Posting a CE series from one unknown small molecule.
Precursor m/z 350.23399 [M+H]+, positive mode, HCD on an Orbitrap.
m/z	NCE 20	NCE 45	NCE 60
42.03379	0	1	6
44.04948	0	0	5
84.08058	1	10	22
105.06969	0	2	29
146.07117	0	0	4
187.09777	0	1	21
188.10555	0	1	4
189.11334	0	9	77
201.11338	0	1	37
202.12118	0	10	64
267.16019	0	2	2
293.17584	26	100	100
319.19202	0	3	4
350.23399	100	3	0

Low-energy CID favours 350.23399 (C21H28N5+), whereas high-energy CID favours 293.17584 (C18H21N4+).
Note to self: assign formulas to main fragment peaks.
293.17584 C18H21N4+, 202.12118 C11H14N4+, 201.11338 C11H13N4+, 189.11334 C10H13N4+, 187.09777 C10H11N4+, 105.06969 C8H9+, 84.08058 C5H10N+
Formula:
C21H27N5
Title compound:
5,6-dimethyl-4-(4-methyl-1-piperazinyl)-7-(2-phenylethyl)-7H-pyrrolo[2,3-d]pyrimidine
Elucidated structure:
Cc1c(C)n(CCc2ccccc2)c2ncnc(N3CCN(C)CC3)c12
